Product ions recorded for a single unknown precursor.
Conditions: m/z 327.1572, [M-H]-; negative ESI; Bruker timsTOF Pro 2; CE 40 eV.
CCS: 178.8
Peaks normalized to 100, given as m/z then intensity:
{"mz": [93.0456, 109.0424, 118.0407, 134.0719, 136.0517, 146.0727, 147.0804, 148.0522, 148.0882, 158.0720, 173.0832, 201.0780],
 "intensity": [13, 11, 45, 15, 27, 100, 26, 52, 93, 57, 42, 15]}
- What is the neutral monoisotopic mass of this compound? 328.1648
- Parent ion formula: C16H19N6O2-
- Which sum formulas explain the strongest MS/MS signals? 158.0720 C9H8N3-; 148.0882 C8H10N3-; 148.0522 C7H6N3O-; 146.0727 C8H8N3-; 118.0407 C6H4N3-
- Write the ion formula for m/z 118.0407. C6H4N3-
- Assign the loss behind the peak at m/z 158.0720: C7H11N3O2
- what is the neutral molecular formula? C16H20N6O2
- From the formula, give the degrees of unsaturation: 10
- Functional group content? amide, methoxy, pyrrolidine
- Molecular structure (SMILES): COC1CC(c2nc(C3CC3)n[nH]2)N(C(=O)c2cnc(C)cn2)C1
